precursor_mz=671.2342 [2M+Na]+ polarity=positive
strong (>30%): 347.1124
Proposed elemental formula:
C17H16N4O3
Give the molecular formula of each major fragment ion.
347.1124 C17H16N4NaO3+
MS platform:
Bruker timsTOF Pro 2
CE:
stepped 20/40/60 eV
Collision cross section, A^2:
263.7
